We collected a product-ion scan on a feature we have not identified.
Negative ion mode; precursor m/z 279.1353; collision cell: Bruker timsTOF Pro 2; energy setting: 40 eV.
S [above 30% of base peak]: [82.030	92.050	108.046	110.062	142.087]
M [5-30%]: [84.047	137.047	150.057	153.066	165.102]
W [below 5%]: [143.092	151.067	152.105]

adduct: [M-H]-
neutral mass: 280.1423
formula: C14H20N2O4
name: 2-{1-[3-(5-methyl-1,2-oxazol-3-yl)propanoyl]piperidin-4-yl}acetic acid
smiles: Cc1cc(CCC(=O)N2CCC(CC(=O)O)CC2)no1
